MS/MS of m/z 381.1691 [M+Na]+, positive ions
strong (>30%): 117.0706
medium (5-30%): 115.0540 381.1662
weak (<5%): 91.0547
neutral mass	358.1794
candidate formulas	C22H22N4O (+1.4 ppm), C15H32Cl2N2O3 (+2.5 ppm), C21H27ClN2O (-3.7 ppm); 58 CHNOPSFCl formulas within 10 ppm
formula	C22H22N4O
precursor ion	C22H22N4NaO+
fragments	117.0706 C9H9+; 115.0540 C9H7+; 91.0547 C7H7+
smiles	n1(Cc2ccc(C=C)cc2)c(=O)n2nc(CC(C)C)nc2c2ccccc21
instrument	Bruker timsTOF Pro 2
collision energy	40 eV
ccs	204.8
